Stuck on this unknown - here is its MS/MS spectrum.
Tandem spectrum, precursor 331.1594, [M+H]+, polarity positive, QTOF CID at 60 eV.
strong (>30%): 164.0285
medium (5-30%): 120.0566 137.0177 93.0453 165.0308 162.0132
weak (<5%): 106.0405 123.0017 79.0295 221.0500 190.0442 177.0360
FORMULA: C17H22N4OS
SMILES: CCC1CCC(N(C)C(=O)c2cnc(-c3ncccn3)s2)CC1
